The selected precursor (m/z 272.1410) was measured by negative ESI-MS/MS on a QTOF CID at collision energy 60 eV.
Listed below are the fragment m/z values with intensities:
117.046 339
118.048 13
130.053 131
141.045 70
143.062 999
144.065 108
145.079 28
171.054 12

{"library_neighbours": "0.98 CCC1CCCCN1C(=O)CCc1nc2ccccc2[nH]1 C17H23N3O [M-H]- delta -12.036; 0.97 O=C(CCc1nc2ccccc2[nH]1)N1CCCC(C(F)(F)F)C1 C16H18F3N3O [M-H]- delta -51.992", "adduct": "[M-H]-", "neutral_mass": "273.1477", "candidate_formulas": "C8H19N9S (-0.5 ppm), C15H19N3O2 (+2.0 ppm), C12H23ClF3N (+4.3 ppm), C9H21F2N3O4 (-6.4 ppm), C10H19F4N3O (+6.8 ppm); 12 CHNOPSFCl formulas within 10 ppm", "formula": "C15H19N3O2", "fragments": "143.062 C9H7N2-, 130.053 C8H6N2-, 117.046 C7H5N2-", "smiles": "O=C(CCc1nc2ccccc2[nH]1)N1CCCC(O)C1", "name": "3-(1H-1,3-benzodiazol-2-yl)-1-(3-hydroxypiperidin-1-yl)propan-1-one"}
